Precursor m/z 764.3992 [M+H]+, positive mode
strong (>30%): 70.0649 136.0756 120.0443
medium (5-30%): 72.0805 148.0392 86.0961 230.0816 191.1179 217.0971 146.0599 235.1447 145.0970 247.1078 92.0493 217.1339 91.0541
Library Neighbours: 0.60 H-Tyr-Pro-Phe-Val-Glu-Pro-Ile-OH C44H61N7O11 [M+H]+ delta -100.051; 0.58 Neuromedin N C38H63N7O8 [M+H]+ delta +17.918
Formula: C39H53N7O9
Fragments: 136.0756 C8H10NO+; 91.0541 C7H7+; 86.0961 C5H12N+; 72.0805 C4H10N+; 70.0649 C4H8N+
Class: Amino acids, peptides, and analogues
Smiles: CCC(C)C1NC(=O)C2CCCN2C(=O)C(C(C)C)NC(=O)c2ccccc2NC(=O)C(Cc2ccc(O)cc2)NC(=O)C(C)NC(=O)C(C(C)O)NC1=O
Instrument: Orbitrap ID-X
Collision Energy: NCE 60
